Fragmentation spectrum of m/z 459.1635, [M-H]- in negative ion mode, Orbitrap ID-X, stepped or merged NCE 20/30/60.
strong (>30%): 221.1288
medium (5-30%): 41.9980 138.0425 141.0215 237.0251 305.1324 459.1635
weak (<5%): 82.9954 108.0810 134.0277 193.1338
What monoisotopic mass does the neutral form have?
460.1700
Possible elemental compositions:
C17H24F3N8O2P (-0.9 ppm), C23H29ClN4O2S (+1.7 ppm), C13H27ClF2N10O2S (+2.6 ppm), C18H29N4O8P (-3.3 ppm), C12H29Cl2F3N8O3 (+3.5 ppm); 126 CHNOPSFCl formulas within 5 ppm
Which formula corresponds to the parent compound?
C23H29ClN4O2S
Informative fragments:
41.9980 = cyanate
Annotation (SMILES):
Cc1ncc(Cl)cc1NCc1ccc(C(=O)NC(CC2CCCC2)C(=O)NC2CC2)s1
